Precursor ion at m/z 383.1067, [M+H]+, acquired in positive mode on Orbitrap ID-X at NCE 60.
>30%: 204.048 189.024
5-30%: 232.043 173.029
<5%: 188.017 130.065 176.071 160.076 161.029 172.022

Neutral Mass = 382.0987
Precursor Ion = C20H19N2O4S+
Fragments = 232.043 C12H10NO2S+, 204.048 C11H10NOS+, 189.024 C10H7NOS+, 188.017 C10H6NOS+, 173.029 C10H7NS+
Formula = C20H18N2O4S
Rdbe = 13
Groups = amide, methoxy, thioether, benzene ring, pyridine
Smiles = COc1cccc2c(SCC(=O)Nc3ccc4c(c3)OCCO4)nccc12
